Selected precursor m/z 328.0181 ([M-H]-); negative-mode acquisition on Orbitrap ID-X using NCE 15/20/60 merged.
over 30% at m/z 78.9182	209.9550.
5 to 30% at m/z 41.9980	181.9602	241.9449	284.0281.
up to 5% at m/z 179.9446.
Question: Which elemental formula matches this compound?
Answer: C13H16BrNO4
Question: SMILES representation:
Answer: CC(C)(C)OC(=O)NC(C(=O)O)c1ccc(Br)cc1
